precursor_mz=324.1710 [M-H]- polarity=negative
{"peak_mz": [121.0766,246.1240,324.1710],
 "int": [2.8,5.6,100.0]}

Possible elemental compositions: C14H24ClN7 (+0.3 ppm), C14H23F4N3O (+1.7 ppm), C19H23N3O2 (-2.3 ppm), C12H20FN9O (+2.4 ppm), C11H25ClFN7O (-3.2 ppm); 13 CHNOPSFCl formulas within 5 ppm. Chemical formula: C19H23N3O2. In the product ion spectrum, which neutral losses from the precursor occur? C6H6 (benzene) to 246.1240. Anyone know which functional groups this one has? amide, alcohol, benzene ring, pyrazole. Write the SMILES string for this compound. O=C(NCC1(C(O)c2ccccc2)CC1)c1n[nH]c2c1CCCC2. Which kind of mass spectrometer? Orbitrap ID-X. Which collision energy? NCE 20.
